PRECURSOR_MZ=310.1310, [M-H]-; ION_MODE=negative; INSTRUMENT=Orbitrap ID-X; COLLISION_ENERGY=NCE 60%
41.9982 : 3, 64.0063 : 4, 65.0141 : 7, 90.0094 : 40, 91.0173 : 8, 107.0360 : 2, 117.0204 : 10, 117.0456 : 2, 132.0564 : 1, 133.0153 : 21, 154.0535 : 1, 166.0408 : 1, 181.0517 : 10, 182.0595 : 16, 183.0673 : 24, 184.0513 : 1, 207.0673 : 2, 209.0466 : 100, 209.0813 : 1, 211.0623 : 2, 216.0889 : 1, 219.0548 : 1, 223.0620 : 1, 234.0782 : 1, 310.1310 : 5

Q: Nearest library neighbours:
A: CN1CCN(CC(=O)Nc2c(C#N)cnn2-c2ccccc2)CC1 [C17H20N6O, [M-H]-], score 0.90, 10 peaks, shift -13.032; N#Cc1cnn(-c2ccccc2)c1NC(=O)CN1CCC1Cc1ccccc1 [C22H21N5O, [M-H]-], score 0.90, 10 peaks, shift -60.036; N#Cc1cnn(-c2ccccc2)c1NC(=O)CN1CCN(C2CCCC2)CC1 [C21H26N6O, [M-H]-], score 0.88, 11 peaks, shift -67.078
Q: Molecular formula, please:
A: C16H17N5O2
Q: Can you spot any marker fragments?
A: 41.9982 = cyanate
Q: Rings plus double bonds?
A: 11
Q: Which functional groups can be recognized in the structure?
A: amide; tertiary amine; nitrile; benzene ring; morpholine; pyrazole
Q: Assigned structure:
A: O1CCN(CC(=O)Nc2c(C#N)cnn2-c2ccccc2)CC1
